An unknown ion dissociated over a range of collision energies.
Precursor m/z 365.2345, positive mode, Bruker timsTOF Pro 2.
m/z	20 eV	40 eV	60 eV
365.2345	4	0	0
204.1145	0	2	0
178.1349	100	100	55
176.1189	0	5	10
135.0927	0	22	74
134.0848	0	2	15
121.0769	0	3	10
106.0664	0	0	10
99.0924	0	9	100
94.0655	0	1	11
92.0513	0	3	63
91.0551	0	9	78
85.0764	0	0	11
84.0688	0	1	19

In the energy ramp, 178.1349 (C10H16N3+) starts as the base peak and 99.0924 (C5H11N2+) ends as it.
So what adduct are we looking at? [M+H]+. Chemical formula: C22H28N4O. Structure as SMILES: N1(Cc2ccccn2)CCN(C(=O)NC(Cc2ccccc2)C2CC2)CC1.
